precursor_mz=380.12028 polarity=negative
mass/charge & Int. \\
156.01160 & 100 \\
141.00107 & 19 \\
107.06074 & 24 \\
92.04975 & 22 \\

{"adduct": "[M+Cl]-", "formula": "C18H23N3O2S", "fragments": "141.00107 C6H5O2S-", "groups": "sulfonamide, benzene ring, pyridine, piperidine", "smiles": "O=S(=O)(NCC1CCN(c2ccnc(C)c2)CC1)c1ccccc1", "instrument": "Orbitrap ID-X", "collision_energy": "60% (normalized)"}
